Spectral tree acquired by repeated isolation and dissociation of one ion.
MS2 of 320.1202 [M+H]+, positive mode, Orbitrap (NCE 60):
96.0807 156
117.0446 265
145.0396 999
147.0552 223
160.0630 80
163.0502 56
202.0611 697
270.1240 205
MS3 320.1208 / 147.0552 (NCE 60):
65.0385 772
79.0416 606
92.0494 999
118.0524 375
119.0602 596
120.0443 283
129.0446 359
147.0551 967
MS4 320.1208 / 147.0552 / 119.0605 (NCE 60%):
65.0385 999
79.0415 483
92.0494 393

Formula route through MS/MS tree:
C16H16F2N3O2+, minus C8H9F2NO gives C8H7N2O+, minus CO gives C7H7N2+
Anyone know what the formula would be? C16H15F2N3O2. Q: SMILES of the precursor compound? O=C(c1cc2ccncc2c(=O)[nH]1)N1CCC2(CC1)CC2(F)F.
